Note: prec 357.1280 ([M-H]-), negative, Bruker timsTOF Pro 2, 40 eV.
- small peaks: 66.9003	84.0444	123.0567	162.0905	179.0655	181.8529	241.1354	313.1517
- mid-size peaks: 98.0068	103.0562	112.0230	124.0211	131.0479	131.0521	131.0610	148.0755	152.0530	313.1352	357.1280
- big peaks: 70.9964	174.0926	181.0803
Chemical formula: C19H22N2O3S. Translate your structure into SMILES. Cc1csc(C2CCN(C(=O)CCc3ccc(C(=O)O)cc3)CC2)n1.
